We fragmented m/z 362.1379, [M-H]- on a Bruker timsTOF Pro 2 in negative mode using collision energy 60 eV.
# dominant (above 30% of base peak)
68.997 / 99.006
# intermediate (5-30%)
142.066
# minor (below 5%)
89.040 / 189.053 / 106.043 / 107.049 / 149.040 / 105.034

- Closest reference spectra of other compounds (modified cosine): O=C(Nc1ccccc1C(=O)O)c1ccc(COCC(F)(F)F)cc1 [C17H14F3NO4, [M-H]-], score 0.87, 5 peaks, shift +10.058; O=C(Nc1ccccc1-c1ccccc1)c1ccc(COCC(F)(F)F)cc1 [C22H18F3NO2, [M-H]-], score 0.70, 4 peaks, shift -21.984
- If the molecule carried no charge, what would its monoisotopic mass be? 363.1446
- Formula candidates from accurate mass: C15H26FN3O2S2 (+0.4 ppm), C23H22FNS (-1.4 ppm), C20H20F3NO2 (+1.6 ppm); 80 CHNOPSFCl formulas within 10 ppm
- Based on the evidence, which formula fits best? C20H20F3NO2
- Identify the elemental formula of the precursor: C20H19F3NO2-
- Fragment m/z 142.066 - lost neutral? C10H11F3O2
- Putative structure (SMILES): O=C(NC(c1ccccc1)C1CC1)c1ccc(COCC(F)(F)F)cc1
